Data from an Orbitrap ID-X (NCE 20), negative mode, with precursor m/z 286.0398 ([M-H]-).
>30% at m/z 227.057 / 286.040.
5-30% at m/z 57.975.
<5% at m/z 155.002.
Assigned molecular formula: C12H9N5O2S. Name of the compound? 2-(1-oxophthalazin-2(1H)-yl)-N-(1,3,4-thiadiazol-2-yl)acetamide. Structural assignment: O=C(Cn1ncc2ccccc2c1=O)Nc1nncs1.
